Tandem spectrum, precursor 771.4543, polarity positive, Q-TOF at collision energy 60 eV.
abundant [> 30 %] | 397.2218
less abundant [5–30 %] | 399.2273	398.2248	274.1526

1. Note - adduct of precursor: [2M+Na]+
2. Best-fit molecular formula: C20H30N4O3
3. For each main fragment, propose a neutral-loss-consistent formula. 397.2218 C20H30N4NaO3+; 274.1526 C13H21N3NaO2+
4. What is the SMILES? O=C(NC1C2CCCC21)N1CCC(Cc2nc(C3CCOCC3)no2)CC1
